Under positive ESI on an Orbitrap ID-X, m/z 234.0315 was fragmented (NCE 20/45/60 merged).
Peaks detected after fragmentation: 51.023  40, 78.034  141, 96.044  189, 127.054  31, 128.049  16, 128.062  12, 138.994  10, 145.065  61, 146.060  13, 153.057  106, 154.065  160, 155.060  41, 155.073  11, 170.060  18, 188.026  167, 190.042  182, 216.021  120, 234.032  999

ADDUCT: [M+H]+
FORMULA: C12H8ClNO2
SMILES: O=C(O)c1cc(-c2ccccn2)ccc1Cl
